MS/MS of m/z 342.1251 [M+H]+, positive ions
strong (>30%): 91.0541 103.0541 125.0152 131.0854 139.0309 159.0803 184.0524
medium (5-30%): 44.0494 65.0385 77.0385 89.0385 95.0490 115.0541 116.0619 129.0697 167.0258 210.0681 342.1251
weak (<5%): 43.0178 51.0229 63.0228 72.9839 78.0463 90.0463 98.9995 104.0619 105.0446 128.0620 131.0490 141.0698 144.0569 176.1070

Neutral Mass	341.1183
Candidate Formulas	C20H20ClNO2 (-1.3 ppm), C11H22ClFN5O2P (-1.6 ppm), C13H16F5N3O2 (+4.6 ppm); 32 CHNOPSFCl formulas within 5 ppm
Formula	C20H20ClNO2
Diagnostic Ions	125.0152 = chlorobenzyl, 91.0541 = benzyl/tropylium
Smiles	CC(Cc1cc2ccccc2o1)NC(=O)CCc1cccc(Cl)c1
Instrument	Orbitrap ID-X, MSn scans merged into one pseudo-MS2
Collision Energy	NCE 15/20/40/60 merged
